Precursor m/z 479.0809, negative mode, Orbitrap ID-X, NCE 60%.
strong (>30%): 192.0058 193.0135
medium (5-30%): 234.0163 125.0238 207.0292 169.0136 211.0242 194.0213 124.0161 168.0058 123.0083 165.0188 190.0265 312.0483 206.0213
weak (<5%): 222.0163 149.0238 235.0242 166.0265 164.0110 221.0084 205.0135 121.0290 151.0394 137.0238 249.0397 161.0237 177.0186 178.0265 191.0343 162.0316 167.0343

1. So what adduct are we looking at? [M-H]-
2. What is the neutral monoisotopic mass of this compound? 480.0904
3. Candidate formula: C21H20O13
4. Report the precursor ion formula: C21H19O13-
5. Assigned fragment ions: 234.0163 C11H6O6-; 207.0292 C10H7O5-; 193.0135 C9H5O5-; 192.0058 C9H4O5-; 125.0238 C6H5O3-
6. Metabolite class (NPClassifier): Shikimates and Phenylpropanoids; Coumarins; Isocoumarins
7. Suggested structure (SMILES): Oc1cc(C(=O)OCC2OC3c4c(cc(O)c(OC)c4O)C(=O)OC3C(O)C2O)cc(O)c1O
8. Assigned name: 11-o-Galloylbergenin
9. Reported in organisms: Peltophorum africanum, Mallotus japonicus, Lotus japonicus, Lotus corniculatus and 3 more
